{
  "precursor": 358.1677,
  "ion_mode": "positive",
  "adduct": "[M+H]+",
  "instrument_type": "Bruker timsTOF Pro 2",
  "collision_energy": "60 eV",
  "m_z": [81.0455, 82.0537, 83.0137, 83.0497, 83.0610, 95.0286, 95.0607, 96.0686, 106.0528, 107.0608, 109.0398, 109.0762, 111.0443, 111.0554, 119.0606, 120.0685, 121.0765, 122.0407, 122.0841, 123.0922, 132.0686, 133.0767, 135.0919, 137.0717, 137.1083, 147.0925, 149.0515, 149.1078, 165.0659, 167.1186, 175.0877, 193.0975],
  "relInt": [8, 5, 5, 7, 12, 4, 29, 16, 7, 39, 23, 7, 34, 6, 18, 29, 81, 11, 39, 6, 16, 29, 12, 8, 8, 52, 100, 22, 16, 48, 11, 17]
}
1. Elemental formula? C18H20FN5O2
2. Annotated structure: Cn1ccnc1C1OCCCC1C(=O)NCc1nc2cc(F)ccc2[nH]1
